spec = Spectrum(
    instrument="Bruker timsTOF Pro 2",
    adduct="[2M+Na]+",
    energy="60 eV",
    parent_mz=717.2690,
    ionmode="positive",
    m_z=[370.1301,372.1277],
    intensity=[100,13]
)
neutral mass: 347.1401
formula: C18H22ClN3O2
rdbe: 9
